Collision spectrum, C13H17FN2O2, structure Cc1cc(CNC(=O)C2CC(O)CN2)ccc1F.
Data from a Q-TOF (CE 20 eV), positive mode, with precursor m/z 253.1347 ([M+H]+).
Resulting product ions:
<pre>
86.060(100.0) C4H8NO+
123.061(87.8) C8H8F+
253.135(41.6) C13H18FN2O2+
208.114(25.5) C12H15FNO+
68.050(4.5) C4H6N+
140.087(2.1) C8H11FN+
</pre>
